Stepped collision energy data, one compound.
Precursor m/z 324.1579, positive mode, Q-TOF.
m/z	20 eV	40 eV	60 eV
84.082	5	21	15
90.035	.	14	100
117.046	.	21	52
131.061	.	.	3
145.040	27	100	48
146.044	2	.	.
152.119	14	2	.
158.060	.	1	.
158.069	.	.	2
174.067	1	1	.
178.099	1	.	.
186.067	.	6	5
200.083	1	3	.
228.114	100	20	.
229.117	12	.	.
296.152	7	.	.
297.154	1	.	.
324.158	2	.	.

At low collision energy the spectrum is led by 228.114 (C13H14N3O+); at high energy, 90.035 (C6H4N+) takes over.
Adduct: [M+H]+. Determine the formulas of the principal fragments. 228.114 C13H14N3O+, 152.119 C8H14N3+, 145.040 C8H5N2O+, 117.046 C7H5N2+, 90.035 C6H4N+, 84.082 C5H10N+. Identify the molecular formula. C16H17N7O. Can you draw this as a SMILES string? C1CCN(C(=O)c2ccccc2-n2cnnn2)C1Cn1cccn1.
